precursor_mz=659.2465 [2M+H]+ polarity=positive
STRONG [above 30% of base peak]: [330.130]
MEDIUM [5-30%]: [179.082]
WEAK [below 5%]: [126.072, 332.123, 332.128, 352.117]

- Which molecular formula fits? C14H20FN3O3S
- In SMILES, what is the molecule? CS(=O)(=O)N1CCC(NC(=O)NCc2ccccc2F)CC1
- Instrument: Bruker timsTOF Pro 2
- Which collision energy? 20 eV
- Collision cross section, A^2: 247.3
